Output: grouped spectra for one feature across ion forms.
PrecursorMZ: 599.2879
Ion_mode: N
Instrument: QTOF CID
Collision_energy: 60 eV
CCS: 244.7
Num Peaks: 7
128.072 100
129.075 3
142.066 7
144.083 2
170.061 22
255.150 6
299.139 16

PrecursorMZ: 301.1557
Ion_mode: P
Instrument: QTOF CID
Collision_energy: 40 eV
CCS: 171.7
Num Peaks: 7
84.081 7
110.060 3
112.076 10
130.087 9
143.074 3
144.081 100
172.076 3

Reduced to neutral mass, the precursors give 300.1476 from 599.2879 as [2M-H]-; 300.1484 from 301.1557 as [M+H]+.
FORMULA: C17H20N2O3
FRAGMENTS: from the [M+H]+ precursor, 172.076 C11H10NO+; 144.081 C10H10N+; 130.087 C6H12NO2+; 112.076 C6H10NO+; 84.081 C5H10N+
SMILES: [nH]1cc(CC(=O)N2CCC(C(=O)O)CC2)c2c(C)cccc12
NAME: 1-[2-(4-methyl-1H-indol-3-yl)acetyl]piperidine-4-carboxylic acid
